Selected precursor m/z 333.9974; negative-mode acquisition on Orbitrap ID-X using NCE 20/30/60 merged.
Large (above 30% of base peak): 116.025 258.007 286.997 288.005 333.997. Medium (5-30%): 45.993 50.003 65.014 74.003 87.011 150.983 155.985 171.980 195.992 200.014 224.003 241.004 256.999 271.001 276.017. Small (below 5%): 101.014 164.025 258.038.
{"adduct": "[M-H]-", "neutral_mass": "335.0057", "precursor_ion": "C12H5ClN5O5-", "neutral_losses": "NO2 (a nitro radical) to 288.005", "formula": "C12H6ClN5O5", "rdbe": "12", "groups": "aniline nitrogen, nitro, benzene ring, aryl chloride", "smiles": "O=[N+]([O-])c1cc(Nc2ccc3nonc3c2[N+](=O)[O-])ccc1Cl", "name": "HIF-2alpha-IN-3"}
